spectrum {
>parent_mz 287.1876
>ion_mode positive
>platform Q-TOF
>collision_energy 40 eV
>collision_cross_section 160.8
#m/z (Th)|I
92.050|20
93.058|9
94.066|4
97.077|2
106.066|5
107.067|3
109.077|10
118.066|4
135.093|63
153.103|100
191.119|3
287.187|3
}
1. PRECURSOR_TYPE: [M+H]+
2. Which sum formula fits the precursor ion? C16H23N4O+
3. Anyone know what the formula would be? C16H22N4O
4. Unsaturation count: 8
5. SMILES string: c1c(C)nn(CC2CN(Cc3ccccn3)CCO2)c1C
